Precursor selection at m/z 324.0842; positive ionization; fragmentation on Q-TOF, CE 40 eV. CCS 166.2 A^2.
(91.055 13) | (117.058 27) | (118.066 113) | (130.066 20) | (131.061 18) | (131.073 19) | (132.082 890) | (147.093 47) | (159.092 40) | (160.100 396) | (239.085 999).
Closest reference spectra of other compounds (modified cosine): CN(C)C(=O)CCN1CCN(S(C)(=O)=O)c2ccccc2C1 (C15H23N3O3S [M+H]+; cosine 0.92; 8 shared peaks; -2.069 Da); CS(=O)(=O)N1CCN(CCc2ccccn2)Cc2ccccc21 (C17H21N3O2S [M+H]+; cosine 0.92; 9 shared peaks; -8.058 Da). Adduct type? [M+H]+. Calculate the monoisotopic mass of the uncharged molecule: 323.0762. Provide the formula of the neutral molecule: C14H17N3O2S2. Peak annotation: 239.085 C11H15N2O2S+; 160.100 C10H12N2+; 132.082 C9H10N+. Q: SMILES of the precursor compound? n1ccsc1CN1CCN(S(C)(=O)=O)c2ccccc2C1.
